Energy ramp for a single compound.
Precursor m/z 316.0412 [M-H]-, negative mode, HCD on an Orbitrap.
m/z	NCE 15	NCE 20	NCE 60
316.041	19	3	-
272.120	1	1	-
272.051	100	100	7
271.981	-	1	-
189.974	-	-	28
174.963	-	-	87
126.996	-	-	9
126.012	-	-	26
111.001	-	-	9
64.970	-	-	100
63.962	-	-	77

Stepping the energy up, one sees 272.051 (C12H15ClNO2S-) lose its lead to 64.970 (HO2S-).
{"fragments": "272.051 C12H15ClNO2S-; 189.974 C6H5ClNO2S-; 174.963 C6H4ClO2S-; 64.970 HO2S-; 63.962 O2S-", "formula": "C13H16ClNO4S", "smiles": "OC(=O)CC1CCCCN1S(=O)(=O)c1ccc(Cl)cc1"}
